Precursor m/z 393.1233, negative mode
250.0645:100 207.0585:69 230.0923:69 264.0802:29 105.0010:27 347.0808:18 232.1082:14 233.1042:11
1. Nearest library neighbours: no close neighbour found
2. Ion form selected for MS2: [M-H]-
3. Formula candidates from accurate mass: C15H24F2N4O2S2 (-0.8 ppm), C17H22N4O5S (-1.3 ppm), C11H28Cl2N6O3S (-3.8 ppm), C11H27ClN4O7S (+4.3 ppm); 82 CHNOPSFCl formulas within 5 ppm
4. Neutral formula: C17H22N4O5S
5. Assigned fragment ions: 347.0808 C15H15N4O4S-, 264.0802 C12H14N3O2S-, 250.0645 C11H12N3O2S-
6. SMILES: CCOC(=O)CNC(=O)CSc1c(CC)cnc2c1c(=O)n(C)c(=O)n2C
7. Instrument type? Orbitrap ID-X
8. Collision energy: 30% (normalized)
